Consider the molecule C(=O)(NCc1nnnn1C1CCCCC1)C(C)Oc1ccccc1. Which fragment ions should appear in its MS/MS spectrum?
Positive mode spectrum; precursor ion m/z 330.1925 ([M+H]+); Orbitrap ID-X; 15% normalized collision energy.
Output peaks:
[pk 56.0492 0.05 [C3H6N+] / pk 100.0614 0.09 [C2H6N5+] / pk 121.0645 0.13 [C8H9O+] / pk 126.0770 0.16 [C4H8N5+] / pk 182.1397 0.06 [C8H16N5+] / pk 208.1556 0.04 [C10H18N5+] / pk 248.1140 1.00 [C11H14N5O2+] / pk 330.1918 0.37 [C17H24N5O2+]]
